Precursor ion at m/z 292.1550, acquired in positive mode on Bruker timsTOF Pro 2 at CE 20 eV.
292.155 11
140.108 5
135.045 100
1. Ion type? [M+H]+
2. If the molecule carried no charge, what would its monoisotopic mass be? 291.1471
3. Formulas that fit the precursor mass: C9H21N7O2S (-0.1 ppm), C16H21NO4 (+2.3 ppm), C10H22N5O3P (+5.8 ppm), C6H20ClF2N9 (-7.2 ppm); 17 CHNOPSFCl formulas within 10 ppm
4. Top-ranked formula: C16H21NO4
5. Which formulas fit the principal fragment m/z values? 140.108 C8H14NO+; 135.045 C8H7O2+
6. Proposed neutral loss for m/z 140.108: C8H8O3
7. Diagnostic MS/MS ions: 135.045 = methylenedioxybenzyl or methoxybenzoyl
8. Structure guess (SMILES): OC(=O)CCC1CCCCN1C(=O)c1ccccc1OC
